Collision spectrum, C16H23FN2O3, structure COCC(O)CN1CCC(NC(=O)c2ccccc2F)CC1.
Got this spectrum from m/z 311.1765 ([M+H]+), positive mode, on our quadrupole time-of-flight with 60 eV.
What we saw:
# LOW ABUNDANCE [0-5%]
70.0656,80.0495,86.0604,96.0809,122.0968,192.0838
# LESS ABUNDANT [5-30%]
75.0233,95.0295,98.0967
# ABUNDANT [30-100%]
123.0251
Ion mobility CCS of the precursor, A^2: 173.6
